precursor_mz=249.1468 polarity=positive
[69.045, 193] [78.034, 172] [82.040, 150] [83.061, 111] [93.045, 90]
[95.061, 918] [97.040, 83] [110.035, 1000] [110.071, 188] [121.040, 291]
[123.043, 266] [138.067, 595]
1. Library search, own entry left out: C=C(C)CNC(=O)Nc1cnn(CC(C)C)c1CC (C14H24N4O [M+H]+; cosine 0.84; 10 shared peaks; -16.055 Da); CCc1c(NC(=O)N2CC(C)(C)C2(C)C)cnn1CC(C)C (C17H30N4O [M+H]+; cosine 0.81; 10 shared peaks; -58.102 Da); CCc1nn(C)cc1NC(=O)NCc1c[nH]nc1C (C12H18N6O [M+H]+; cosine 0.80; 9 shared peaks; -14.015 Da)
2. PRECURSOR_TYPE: [M+H]+
3. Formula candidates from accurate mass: C8H17FN6O2 (-0.7 ppm), C10H21ClN4O (-3.5 ppm), C11H16N6O (+3.9 ppm), C6H16F4N6 (+9.1 ppm), C8H20N6OS (-9.7 ppm); 12 CHNOPSFCl formulas within 10 ppm
4. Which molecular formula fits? C11H16N6O
5. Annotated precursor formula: C11H17N6O+
6. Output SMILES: CCn1cc(NC(=O)Nc2c(C)n[nH]c2C)cn1
7. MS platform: Bruker timsTOF Pro 2
8. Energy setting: 60 eV
9. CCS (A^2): 165.0
